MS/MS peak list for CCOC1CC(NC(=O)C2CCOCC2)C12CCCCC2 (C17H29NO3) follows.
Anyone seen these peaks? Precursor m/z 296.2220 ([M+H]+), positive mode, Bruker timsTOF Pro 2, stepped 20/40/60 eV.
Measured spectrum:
> 30 %: 79.054 93.070 121.101 138.128 296.222. 5–30 %: 77.039 85.065 167.144.
